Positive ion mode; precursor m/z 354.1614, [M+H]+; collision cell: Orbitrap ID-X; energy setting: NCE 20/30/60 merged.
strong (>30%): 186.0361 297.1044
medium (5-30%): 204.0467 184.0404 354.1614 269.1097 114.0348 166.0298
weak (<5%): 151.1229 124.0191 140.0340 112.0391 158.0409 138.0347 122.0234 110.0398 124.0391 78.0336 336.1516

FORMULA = C17H21F2N3O3
SMILES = O=C(NC1CC1)C1CCCN(C(=O)c2cccnc2OCC(F)F)C1
